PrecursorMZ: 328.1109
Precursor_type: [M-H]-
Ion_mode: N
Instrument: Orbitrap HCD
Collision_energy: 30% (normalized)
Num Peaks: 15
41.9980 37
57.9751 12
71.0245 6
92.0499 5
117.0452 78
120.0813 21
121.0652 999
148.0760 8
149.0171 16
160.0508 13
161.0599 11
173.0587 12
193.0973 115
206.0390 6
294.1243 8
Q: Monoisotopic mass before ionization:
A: 329.1198
Q: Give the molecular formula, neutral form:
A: C17H19N3O2S
Q: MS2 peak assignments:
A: 193.0973 C10H13N2O2-; 121.0652 C8H9O-; 41.9980 CNO-
Q: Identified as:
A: 2-[(2,5-dimethylphenoxy)acetyl]-N-phenylhydrazinecarbothioamide
Q: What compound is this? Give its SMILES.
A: Cc1ccc(C)c(OCC(=O)NNC(=S)Nc2ccccc2)c1
